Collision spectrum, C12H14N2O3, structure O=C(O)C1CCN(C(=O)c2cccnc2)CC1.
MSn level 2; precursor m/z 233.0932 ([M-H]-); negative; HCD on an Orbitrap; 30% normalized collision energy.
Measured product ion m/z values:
92.0503 44
110.0606 48
121.0402 59
187.0873 122
189.1029 999
233.0929 395
